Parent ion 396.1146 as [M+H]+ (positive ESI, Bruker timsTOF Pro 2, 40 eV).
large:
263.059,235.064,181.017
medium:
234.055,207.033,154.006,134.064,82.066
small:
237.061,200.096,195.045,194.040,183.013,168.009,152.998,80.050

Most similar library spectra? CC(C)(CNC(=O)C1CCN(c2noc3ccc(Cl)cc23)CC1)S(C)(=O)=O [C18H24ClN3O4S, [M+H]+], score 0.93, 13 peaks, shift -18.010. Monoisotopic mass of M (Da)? 395.1070. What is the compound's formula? C18H22ClN3O3S. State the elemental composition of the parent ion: C18H23ClN3O3S+. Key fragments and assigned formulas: 263.059 C13H12ClN2O2+, 235.064 C12H12ClN2O+, 207.033 C10H8ClN2O+, 181.017 C8H6ClN2O+, 82.066 C5H8N+. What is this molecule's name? 4-[1-(5-chloro-1,2-benzoxazol-3-yl)piperidine-4-carbonyl]-2-methyl-1lambda4-thiomorpholin-1-one. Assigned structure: CC1CN(C(=O)C2CCN(c3noc4ccc(Cl)cc34)CC2)CCS1=O.
